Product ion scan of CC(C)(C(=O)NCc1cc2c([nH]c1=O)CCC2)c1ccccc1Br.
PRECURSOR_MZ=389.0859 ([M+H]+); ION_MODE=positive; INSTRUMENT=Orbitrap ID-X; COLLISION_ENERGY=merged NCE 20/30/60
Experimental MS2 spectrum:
{"mz": [120.080, 136.075, 148.075, 168.965, 196.996, 389.086], "RelativeIntensity": [14, 4, 100, 21, 6, 8], "ann": ["C8H10N+", "C8H10NO+", "C9H10NO+", "", "C9H10Br+", "C19H22BrN2O2+"]}
